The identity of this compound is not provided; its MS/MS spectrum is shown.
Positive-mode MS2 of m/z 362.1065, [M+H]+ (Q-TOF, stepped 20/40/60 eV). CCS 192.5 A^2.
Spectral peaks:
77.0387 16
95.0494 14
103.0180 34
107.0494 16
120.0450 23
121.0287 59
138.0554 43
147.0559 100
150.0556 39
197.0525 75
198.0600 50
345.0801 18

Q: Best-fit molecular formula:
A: C16H13F2N5O3
Q: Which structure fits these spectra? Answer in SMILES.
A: NC(=O)c1ccc(OCc2nnnn2-c2ccc(OC(F)F)cc2)cc1
Q: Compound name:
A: 4-({1-[4-(difluoromethoxy)phenyl]-1H-1,2,3,4-tetrazol-5-yl}methoxy)benzamide
